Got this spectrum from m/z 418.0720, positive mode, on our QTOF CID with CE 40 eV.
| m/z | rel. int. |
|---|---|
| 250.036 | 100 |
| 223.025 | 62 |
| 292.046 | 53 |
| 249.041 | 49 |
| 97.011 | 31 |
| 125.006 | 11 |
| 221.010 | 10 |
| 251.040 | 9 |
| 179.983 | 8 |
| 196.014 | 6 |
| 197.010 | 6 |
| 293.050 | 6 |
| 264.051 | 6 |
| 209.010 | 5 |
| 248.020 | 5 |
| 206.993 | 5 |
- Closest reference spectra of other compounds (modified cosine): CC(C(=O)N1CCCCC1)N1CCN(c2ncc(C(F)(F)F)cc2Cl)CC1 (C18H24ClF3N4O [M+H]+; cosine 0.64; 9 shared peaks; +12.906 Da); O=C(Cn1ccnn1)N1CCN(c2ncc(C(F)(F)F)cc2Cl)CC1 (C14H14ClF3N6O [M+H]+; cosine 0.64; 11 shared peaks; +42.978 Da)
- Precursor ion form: [M+H]+
- Which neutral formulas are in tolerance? C19H9ClFN9 (-1.5 ppm), C12H21Cl2N5O5S (+1.6 ppm), C15H20Cl2F3N3OS (-2.2 ppm), C16H15ClF3N5OS (+2.2 ppm); 247 CHNOPSFCl formulas within 10 ppm
- Assigned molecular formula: C16H15ClF3N5OS
- Report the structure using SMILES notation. O=C(c1snnc1C1CC1)N1CCN(c2ncc(C(F)(F)F)cc2Cl)CC1
- Identify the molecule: 1-[3-chloro-5-(trifluoromethyl)pyridin-2-yl]-4-(4-cyclopropyl-1,2,3-thiadiazole-5-carbonyl)piperazine
